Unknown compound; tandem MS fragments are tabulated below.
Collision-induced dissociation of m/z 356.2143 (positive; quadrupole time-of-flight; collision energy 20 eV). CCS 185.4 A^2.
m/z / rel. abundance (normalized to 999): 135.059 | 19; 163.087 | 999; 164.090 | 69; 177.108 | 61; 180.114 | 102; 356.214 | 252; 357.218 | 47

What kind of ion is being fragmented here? [M+H]+
Identify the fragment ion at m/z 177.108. C12H14F+
Which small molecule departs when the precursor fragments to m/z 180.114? C12H13F
Write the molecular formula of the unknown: C21H26FN3O
Double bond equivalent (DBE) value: 10
Contained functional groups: amide, benzene ring, pyrazole, aryl fluoride
Which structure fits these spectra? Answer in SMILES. CCn1nc(C(=O)NC2(C(C)(C)c3ccc(F)cc3)CC2)cc1C1CC1
